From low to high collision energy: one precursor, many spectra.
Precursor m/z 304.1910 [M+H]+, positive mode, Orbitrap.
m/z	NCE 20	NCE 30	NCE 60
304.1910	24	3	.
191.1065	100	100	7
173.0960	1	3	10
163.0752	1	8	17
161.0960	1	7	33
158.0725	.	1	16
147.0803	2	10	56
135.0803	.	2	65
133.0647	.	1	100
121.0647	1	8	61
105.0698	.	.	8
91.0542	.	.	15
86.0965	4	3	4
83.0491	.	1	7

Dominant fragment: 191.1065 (C12H15O2+) at low energy, 133.0647 (C9H9O+) at high energy.
What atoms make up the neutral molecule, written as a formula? C18H25NO3
Structure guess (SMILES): COc1ccc(C2(C(=O)N3CCCCC3)CCOCC2)cc1
